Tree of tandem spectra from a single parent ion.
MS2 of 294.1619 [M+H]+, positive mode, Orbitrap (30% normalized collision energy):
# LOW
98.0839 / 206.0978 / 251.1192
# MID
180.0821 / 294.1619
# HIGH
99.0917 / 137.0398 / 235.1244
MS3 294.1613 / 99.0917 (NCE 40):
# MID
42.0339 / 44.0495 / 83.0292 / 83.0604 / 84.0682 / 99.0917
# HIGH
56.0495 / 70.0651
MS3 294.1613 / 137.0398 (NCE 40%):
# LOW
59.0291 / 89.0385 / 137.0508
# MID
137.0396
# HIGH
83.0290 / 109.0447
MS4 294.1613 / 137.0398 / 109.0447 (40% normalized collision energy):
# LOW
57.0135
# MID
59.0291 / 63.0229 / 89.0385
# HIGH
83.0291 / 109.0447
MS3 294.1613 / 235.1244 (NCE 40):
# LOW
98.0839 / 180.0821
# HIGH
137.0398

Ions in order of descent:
C15H21FN3O2+, minus C10H10FNO2 gives C5H11N2+
C15H21FN3O2+, minus C7H15N3O gives C8H6FO+, minus CO gives C7H6F+
C15H21FN3O2+, minus C2H5NO gives C13H16FN2O+
{"formula": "C15H20FN3O2", "smiles": "CNC(=O)CN1CCN(C(=O)c2cc(C)ccc2F)CC1"}
